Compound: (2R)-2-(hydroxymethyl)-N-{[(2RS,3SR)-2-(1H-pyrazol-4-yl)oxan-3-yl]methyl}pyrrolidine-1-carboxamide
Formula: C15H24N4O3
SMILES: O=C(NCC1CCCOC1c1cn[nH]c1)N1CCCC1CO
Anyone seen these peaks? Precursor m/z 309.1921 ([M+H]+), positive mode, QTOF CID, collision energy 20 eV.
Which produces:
121.0767:8[C7H9N2+] 128.0714:100[C6H10NO2+] 145.0979:26[C6H13N2O2+] 153.1030:16[C8H13N2O+] 157.0978:83[C7H13N2O2+] 165.1032:15[C9H13N2O+] 309.1935:10[C15H25N4O3+]
